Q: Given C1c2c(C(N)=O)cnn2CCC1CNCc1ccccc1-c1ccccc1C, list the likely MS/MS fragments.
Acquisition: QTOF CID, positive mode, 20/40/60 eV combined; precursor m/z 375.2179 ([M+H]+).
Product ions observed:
181.102 999
166.078 904
375.219 540
165.070 495
358.192 280
178.095 197
179.087 170
161.071 130
153.070 51
141.070 45
